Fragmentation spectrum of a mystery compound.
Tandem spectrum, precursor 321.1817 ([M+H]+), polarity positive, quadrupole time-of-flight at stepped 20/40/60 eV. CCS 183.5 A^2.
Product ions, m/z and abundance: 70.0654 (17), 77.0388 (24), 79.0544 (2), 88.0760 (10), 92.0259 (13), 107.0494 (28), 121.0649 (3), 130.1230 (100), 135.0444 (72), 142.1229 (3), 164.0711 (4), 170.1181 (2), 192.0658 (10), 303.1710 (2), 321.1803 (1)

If [M+H]+ is correct, the neutral compound is 321.1817 - 1.0073 = 320.1744 Da.
A 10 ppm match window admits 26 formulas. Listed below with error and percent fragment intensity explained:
C10H24N8O2S +0.4 ppm, 70%
C17H24N2O4 +2.5 ppm, 100%
C15H26F2N2OS +3.2 ppm, 73%
Second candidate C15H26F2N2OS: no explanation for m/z 135.0444. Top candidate C17H24N2O4: C8H7O2+.
Of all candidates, C17H24N2O4 explains the product ions best (+2.5 ppm, RDBE 7).
Taking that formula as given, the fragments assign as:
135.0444 C8H7O2+, loss of C9H18N2O2; methylenedioxybenzyl or methoxybenzoyl
130.1230 C7H16NO+, loss of C10H9NO3
107.0494 C7H7O+, loss of C10H18N2O3
77.0388 C6H5+, loss of C11H20N2O4; phenyl
70.0654 C4H8N+, loss of C13H17NO4; pyrrolinium (proline/pyrrolidine immonium)
Portions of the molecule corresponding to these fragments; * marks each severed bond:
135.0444 *C(=O)c1cccc(OC)c1
130.1230 *N1CCC(OC(C)C)C1
107.0494 *c1cccc(OC)c1
77.0388 *c1cccc(*)c1
Match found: C17H24N2O4 / COc1cccc(C(=O)NCC(=O)N2CCC(OC(C)C)C2)c1
